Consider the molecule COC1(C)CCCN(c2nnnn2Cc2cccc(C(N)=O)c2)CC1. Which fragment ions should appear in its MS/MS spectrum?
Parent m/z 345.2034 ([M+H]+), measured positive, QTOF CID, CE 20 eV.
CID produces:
>30%: 313.1780; 231.0995. 5-30%: 245.1145; 134.0605; 95.0862. <5%: 219.0995; 214.0729.
Ion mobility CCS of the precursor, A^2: 178.2
